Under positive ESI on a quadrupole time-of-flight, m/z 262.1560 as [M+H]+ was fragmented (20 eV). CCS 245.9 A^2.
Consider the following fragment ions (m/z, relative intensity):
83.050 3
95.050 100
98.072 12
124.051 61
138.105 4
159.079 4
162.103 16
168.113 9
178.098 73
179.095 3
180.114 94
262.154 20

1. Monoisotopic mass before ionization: 261.1477
2. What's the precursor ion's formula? C14H20N3O2+
3. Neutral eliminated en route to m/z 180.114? C5H6O
4. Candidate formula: C14H19N3O2
5. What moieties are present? amide; furan; pyrazole
6. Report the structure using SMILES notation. n1ccc(NC(=O)CC(C)C)n1Cc1ccc(C)o1
